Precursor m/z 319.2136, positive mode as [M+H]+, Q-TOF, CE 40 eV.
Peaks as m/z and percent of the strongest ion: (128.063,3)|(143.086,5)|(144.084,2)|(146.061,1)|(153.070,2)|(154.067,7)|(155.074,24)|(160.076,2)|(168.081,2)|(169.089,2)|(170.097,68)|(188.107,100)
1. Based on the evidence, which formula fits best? C17H26N4O2
2. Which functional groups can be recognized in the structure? amide, aniline nitrogen, urea, benzene ring, pyrrolidine
3. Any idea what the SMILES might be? O=C(NCCNC(=O)c1cc(C)ccc1N1CCCC1)N(C)C
4. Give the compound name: N-{2-[(dimethylcarbamoyl)amino]ethyl}-5-methyl-2-(pyrrolidin-1-yl)benzamide
